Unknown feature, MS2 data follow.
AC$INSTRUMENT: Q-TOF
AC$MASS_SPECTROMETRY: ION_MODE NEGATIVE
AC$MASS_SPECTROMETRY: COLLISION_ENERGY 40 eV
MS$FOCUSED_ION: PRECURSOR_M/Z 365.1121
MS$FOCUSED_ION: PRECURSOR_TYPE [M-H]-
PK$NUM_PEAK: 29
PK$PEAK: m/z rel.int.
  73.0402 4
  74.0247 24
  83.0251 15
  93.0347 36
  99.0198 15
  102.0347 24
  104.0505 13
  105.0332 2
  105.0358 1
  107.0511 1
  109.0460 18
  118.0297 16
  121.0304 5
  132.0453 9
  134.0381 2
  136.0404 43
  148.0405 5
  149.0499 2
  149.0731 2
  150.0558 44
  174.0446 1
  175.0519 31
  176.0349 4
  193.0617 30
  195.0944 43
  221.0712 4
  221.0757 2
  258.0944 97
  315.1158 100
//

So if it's [M-H]-, the molecule itself is 365.1121 + 1.0073 = 366.1194 Da.
Mass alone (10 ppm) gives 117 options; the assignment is C18H17F3N2O3, error +0.7 ppm, RDBE 10.
Fragment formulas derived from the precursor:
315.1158 C17H16FN2O3-, loss of CF2
195.0944 C10H12FN2O-, loss of C8H4F2O2
193.0617 C9H9N2O3-, loss of C9H7F3
175.0519 C9H7N2O2-, loss of C9H9F3O
150.0558 C8H8NO2-, loss of C10H8F3NO
136.0404 C7H6NO2-, loss of C11H10F3NO
109.0460 C7H6F-, loss of C11H10F2N2O3
102.0347 C7H4N-, loss of C11H12F3NO3
93.0347 C6H5O-, loss of C12H11F3N2O2
Structural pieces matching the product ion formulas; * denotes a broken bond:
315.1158 *Oc1ccccc1C(=O)NCC(=O)NCCc1ccc(F)cc1
195.0944 *NCC(=O)NCCc1ccc(F)cc1
193.0617 *NC(=O)CNC(=O)c1ccccc1O*
175.0519 *NC(=O)CNC(=O)c1ccccc1*
Taken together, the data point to 2-{[2-(difluoromethoxy)phenyl]formamido}-N-[2-(4-fluorophenyl)ethyl]acetamide (C18H17F3N2O3; O=C(CNC(=O)c1ccccc1OC(F)F)NCCc1ccc(F)cc1).
